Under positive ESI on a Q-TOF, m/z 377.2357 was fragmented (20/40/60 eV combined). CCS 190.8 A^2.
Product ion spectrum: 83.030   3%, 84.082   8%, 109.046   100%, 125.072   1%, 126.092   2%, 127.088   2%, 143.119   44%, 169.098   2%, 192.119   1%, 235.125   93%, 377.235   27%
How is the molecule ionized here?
[M+H]+
Which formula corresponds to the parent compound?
C20H29FN4O2
Top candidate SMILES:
O=C(NC1CCN(Cc2ccc(F)cc2)CC1)N1CCCC(NC(C)=O)C1
Name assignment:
3-acetamido-N-{1-[(4-fluorophenyl)methyl]piperidin-4-yl}piperidine-1-carboxamide
